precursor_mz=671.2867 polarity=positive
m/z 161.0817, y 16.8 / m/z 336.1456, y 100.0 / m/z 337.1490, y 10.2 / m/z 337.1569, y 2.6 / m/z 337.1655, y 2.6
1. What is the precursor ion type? [2M+H]+
2. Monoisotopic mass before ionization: 335.1382
3. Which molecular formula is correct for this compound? C18H17N5O2
4. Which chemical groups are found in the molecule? amide; benzene ring
5. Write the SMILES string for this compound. O=C(Cc1ccccc1)NCC(=O)Nc1ccc(-c2nnc[nH]2)cc1
6. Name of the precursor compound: 2-phenyl-N-({[4-(4H-1,2,4-triazol-3-yl)phenyl]carbamoyl}methyl)acetamide
7. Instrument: Bruker timsTOF Pro 2
8. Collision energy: 20 eV
9. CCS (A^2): 256.3
